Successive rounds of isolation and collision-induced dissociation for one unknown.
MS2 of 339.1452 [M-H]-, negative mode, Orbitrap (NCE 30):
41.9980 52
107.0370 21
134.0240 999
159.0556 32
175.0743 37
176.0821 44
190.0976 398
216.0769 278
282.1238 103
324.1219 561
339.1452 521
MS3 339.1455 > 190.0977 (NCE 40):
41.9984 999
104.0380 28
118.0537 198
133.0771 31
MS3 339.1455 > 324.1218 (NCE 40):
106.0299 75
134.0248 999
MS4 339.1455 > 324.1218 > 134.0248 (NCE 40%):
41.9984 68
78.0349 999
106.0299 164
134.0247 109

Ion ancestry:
C18H19N4O3- -(C8H7NO2)-> C10H12N3O-
C18H19N4O3- -(CH3)-> C17H16N4O3- -(C10H12N3O)-> C7H4NO2-
Which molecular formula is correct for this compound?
C18H20N4O3
Putative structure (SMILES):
COc1ccc(NC(=O)Cn2c(C)cc(-c3nnc(C)o3)c2C)cc1
